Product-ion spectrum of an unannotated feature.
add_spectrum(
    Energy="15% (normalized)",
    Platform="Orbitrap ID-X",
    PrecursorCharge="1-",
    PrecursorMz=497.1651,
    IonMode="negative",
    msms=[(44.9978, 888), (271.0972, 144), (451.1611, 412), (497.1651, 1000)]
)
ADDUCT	[M+HCOO]-
NEUTRAL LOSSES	CH2O2 (formic acid from the adduct) to 451.1611
FORMULA	C22H28O10
SMILES	c12cc3oc(C)cc(=O)c3c(OC)c1CC(C(C)(C)OC1OC(CO)C(O)C(O)C1O)O2
NAME	5-O-Methylvisammioside
MAIN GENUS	Saposhnikovia
